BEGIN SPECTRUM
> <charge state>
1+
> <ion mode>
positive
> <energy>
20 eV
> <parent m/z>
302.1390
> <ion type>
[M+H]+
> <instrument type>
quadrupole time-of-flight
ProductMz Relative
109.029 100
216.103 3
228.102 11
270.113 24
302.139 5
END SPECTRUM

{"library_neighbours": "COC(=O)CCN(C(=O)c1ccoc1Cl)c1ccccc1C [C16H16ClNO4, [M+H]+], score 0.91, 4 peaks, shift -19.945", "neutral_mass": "301.1314", "formula": "C17H19NO4", "fragments": "270.113 C16H16NO3+, 228.102 C14H14NO2+, 216.103 C13H14NO2+, 109.029 C6H5O2+", "neutral_losses": "CH4O (methanol) to 270.113", "smiles": "COC(=O)CCN(C(=O)c1coc(C)c1)c1ccccc1C"}
